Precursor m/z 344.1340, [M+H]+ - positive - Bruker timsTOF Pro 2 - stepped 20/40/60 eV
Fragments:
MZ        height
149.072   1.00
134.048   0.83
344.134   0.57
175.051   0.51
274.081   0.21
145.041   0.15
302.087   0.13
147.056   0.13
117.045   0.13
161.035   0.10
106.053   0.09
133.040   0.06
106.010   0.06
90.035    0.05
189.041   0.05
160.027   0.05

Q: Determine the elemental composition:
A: C14H16F3N5O2
Q: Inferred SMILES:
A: COc1ccc(C(=O)N(CC(F)(F)F)C(C)C)cc1-n1cnnn1
Q: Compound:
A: 4-methoxy-N-(propan-2-yl)-3-(1H-1,2,3,4-tetrazol-1-yl)-N-(2,2,2-trifluoroethyl)benzamide
